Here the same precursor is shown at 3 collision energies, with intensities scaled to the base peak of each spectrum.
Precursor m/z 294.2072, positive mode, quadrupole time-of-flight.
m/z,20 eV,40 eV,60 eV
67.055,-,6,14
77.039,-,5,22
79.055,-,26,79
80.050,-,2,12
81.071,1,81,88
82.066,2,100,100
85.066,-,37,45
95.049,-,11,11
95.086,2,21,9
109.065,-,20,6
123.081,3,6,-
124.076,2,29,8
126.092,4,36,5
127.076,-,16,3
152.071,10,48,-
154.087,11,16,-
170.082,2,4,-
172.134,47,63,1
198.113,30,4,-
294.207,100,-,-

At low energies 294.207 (C17H28NO3+) dominates the spectrum; 82.066 (C5H8N+) does so at high energies.
Which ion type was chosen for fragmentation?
[M+H]+
Major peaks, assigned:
198.113 C10H16NO3+; 172.134 C9H18NO2+; 154.087 C8H12NO2+; 152.071 C8H10NO2+; 127.076 C7H11O2+; 126.092 C7H12NO+; 124.076 C7H10NO+; 109.065 C7H9O+
What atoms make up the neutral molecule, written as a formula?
C17H27NO3
2D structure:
O(CC)C(=O)CC1CCN(C(=O)CC2=CCCCC2)CC1
